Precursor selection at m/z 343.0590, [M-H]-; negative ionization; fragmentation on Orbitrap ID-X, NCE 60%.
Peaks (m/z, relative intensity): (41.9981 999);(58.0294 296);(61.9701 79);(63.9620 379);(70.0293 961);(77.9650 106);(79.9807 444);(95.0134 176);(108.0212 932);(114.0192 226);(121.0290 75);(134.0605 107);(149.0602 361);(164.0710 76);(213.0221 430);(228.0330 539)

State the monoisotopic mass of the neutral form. 344.0678
What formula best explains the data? C13H16N2O7S
Sum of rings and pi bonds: 7
Identify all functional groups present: carboxylic acid, amide, sulfonamide, benzene ring
SMILES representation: OC(=O)C(CC(N)=O)NS(=O)(=O)c1ccc2c(c1)OCCCO2
Give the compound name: (2S)-3-carbamoyl-2-(3,4-dihydro-2H-1,5-benzodioxepine-7-sulfonamido)propanoic acid
